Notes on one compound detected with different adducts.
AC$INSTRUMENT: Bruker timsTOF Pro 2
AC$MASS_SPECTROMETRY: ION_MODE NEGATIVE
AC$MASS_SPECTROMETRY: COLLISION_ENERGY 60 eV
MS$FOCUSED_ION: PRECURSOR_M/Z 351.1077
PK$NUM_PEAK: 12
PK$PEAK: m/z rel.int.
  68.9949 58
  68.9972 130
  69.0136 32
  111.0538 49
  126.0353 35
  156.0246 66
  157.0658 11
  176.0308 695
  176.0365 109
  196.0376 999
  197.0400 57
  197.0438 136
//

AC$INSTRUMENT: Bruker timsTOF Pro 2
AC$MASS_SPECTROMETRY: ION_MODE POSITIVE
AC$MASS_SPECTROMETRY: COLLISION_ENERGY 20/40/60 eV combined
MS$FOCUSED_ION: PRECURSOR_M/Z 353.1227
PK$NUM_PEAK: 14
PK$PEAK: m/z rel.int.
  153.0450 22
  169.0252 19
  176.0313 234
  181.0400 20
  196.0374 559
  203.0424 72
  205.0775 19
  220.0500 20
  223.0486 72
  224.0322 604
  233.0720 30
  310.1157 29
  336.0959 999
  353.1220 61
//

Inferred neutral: 352.1150 from 351.1077 as [M-H]-; 352.1154 from 353.1227 as [M+H]+
So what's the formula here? C16H15F3N4O2
Major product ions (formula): from the [M-H]- precursor, 196.0376 C10H5F3N-, 176.0365 C12H4N2-, 176.0308 C10H4F2N-, 156.0246 C10H3FN-, 68.9949 CF3-
Suggested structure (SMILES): NC(=O)N1CCC(NC(=O)c2cnc3ccccc3c2C(F)(F)F)C1
Name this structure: N-(1-carbamoylpyrrolidin-3-yl)-4-(trifluoromethyl)quinoline-3-carboxamide
